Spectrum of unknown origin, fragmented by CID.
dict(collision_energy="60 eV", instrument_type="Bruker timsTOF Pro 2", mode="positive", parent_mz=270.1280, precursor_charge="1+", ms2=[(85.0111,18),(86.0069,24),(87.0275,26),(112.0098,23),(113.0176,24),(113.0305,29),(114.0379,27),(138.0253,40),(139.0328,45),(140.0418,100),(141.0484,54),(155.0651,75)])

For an [M+H]+ ion, the uncharged species has mass 270.1280 - 1.0073 = 269.1207 Da.
19 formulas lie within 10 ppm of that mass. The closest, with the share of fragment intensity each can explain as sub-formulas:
C12H19N3O2S +3.4 ppm, 100%
C11H21ClFNO3 +4.9 ppm, 74%
C10H21FNO4P +5.6 ppm, 74%
C9H17F2N3O4 +7.5 ppm, 63%
Peak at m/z 113.0305: consistent with C5H7NS+ from C12H19N3O2S, impossible for C11H21ClFNO3.
Best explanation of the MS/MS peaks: C12H19N3O2S (+3.4 ppm, RDBE 5).
Fragment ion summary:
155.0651 C7H11N2S+, loss of C5H9NO2
141.0484 C6H9N2S+, loss of C6H11NO2
140.0418 C6H8N2S+, loss of C6H12NO2
139.0328 C6H7N2S+, loss of C6H13NO2
138.0253 C6H6N2S+, loss of C6H14NO2
The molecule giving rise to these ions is s1c(CC)cnc1N1CCN(CCC(=O)O)CC1 (C12H19N3O2S).
